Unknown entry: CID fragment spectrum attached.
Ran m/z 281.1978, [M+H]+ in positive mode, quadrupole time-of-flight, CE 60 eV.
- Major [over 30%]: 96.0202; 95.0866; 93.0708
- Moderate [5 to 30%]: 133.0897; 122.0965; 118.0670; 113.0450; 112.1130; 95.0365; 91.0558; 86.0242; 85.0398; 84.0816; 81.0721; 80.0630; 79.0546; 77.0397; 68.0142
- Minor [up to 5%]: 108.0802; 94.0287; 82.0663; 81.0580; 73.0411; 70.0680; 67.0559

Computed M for [M+H]+: 281.1978 - 1.0073 = 280.1905
Note: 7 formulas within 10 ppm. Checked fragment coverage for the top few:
C11H25FN4O3 -1.9 ppm, 17%
C14H24N4O2 +2.1 ppm, 95%
C9H25ClN8 +5.2 ppm, 29%
Annotation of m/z 68.0142 as C3H2NO+ requires C14H24N4O2; C9H25ClN8 cannot supply it.
With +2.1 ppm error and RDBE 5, C14H24N4O2 fits the fragments better than the alternatives.
Given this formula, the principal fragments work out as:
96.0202 C3H2N3O+, loss of C11H23NO
95.0866 C7H11+, loss of C7H14N4O2
93.0708 C7H9+, loss of C7H16N4O2
91.0558 C7H7+, loss of C7H18N4O2
77.0397 C6H5+, loss of C8H20N4O2
Matched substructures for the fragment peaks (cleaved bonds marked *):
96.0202 *C(=O)c1cn(*)nn1
95.0866 *CC(*)C1CCCC1
93.0708 *CC(*)C1CCCC1
Compound: CC(C)(C)n1cc(C(=O)NC(CO)C2CCCC2)nn1; Formula: C14H24N4O2
The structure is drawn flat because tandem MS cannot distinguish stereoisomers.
